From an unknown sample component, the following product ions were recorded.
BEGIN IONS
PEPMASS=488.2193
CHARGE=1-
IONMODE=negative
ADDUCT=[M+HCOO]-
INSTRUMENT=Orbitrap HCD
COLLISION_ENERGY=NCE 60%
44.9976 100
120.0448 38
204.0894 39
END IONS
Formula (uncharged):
C27H29N3O3
Can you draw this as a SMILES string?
CCOc1ccc(N2CC(CNC(=O)NC(c3ccccc3)c3ccccc3)CC2=O)cc1
